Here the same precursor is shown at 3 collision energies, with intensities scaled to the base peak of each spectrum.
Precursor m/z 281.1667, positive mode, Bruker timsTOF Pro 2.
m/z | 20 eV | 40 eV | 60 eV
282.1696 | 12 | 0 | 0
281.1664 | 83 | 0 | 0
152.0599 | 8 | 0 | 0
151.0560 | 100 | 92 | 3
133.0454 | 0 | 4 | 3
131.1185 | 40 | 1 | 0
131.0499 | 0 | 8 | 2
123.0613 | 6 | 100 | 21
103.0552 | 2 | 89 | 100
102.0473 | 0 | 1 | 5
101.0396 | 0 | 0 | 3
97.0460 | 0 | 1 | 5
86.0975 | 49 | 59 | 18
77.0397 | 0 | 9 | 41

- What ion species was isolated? [M+H]+
- What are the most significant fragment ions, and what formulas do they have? 151.0560 C9H8FO+; 131.1185 C6H15N2O+; 123.0613 C8H8F+; 86.0975 C5H12N+
- What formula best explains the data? C15H21FN2O2
- Proposed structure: c1(F)cccc2c1OCCC2NC(=O)CN(CC)CC
